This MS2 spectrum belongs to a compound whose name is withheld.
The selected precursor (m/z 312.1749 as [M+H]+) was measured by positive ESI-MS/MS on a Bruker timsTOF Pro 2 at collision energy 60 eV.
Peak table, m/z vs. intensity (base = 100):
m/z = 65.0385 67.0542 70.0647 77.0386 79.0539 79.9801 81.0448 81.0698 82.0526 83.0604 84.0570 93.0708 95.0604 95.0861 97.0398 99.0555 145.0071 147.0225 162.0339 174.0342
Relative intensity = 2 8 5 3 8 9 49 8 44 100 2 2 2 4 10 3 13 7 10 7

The [M+H]+ assignment implies a neutral mass of 312.1749 - 1.0073 = 311.1676 Da.
A 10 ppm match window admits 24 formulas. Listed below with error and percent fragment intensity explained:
C10H20F3N7O -1.7 ppm, 86%
C13H19F2N7 +2.0 ppm, 87%
C15H25N3O2S +2.8 ppm, 94%
C8H22FN9OS +7.8 ppm, 88%
C12H21N7O3 -9.5 ppm, 85%
Peak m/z 79.9801 is consistent with H2NO2S+, a subformula of C15H25N3O2S but not of C8H22FN9OS.
Formula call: C15H25N3O2S | +2.8 ppm | RDBE 5
Can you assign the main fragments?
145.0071 C4H5N2O2S+, loss of C11H21N
83.0604 C4H7N2+, loss of C11H19NO2S
82.0526 C4H6N2+, loss of C11H20NO2S
81.0448 C4H5N2+, loss of C11H21NO2S
79.9801 H2NO2S+, loss of C15H24N2
79.0539 C6H7+, loss of C9H19N3O2S
67.0542 C5H7+, loss of C10H19N3O2S
Record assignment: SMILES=Cn1nccc1S(=O)(=O)N1CCCC1CC1CCCCC1; formula=C15H25N3O2S
